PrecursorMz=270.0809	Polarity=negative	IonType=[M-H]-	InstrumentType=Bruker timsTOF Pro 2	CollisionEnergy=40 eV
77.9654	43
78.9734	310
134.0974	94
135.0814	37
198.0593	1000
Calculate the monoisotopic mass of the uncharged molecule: 271.0878
Report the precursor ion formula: C12H16NO4S-
Main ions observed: 198.0593 C9H12NO2S-, 78.9734 HNO2S-, 77.9654 NO2S-
Peak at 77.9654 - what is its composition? NO2S-
The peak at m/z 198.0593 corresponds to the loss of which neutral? C3H4O2
Assigned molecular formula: C12H17NO4S
What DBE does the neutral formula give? 5
Substructure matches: carboxylic acid, sulfonamide, benzene ring
Proposed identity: 3-(2,4,6-trimethylbenzenesulfonamido)propanoic acid
Assigned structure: c1(S(=O)(=O)NCCC(=O)O)c(C)cc(C)cc1C
